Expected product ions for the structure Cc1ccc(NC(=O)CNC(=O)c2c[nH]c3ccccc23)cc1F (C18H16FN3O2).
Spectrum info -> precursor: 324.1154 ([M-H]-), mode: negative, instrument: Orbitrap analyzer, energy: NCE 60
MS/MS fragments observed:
strong (>30%): 41.998 116.050 124.056 181.077
weak (<5%): 207.057
